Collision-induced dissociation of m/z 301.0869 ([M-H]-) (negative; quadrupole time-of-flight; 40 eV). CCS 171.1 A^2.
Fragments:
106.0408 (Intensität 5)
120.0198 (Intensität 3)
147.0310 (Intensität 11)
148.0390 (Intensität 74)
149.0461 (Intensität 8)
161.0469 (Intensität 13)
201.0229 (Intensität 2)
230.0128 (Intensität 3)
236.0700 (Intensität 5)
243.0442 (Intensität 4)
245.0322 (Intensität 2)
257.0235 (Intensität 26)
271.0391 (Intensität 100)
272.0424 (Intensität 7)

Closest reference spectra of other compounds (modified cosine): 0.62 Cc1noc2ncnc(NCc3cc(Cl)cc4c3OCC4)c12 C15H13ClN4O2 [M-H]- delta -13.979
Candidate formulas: C8H14F4N6S (+1.6 ppm), C15H15ClN4O (+2.4 ppm), C13H20ClN2O2P (-3.0 ppm), C13H19O6P (+7.5 ppm), C10H17F3N2O3S (+9.9 ppm); 57 CHNOPSFCl formulas within 10 ppm
Which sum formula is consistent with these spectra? C15H15ClN4O
Major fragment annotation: 271.0391 C13H8ClN4O-; 257.0235 C12H6ClN4O-; 243.0442 C12H8ClN4-; 236.0700 C13H8N4O-; 161.0469 C7H5N4O-; 148.0390 C6H4N4O-; 147.0310 C6H3N4O-; 106.0408 C5H4N3-
How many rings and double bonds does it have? 10
Predicted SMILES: CCC(Nc1ncnc2onc(C)c12)c1ccc(Cl)cc1
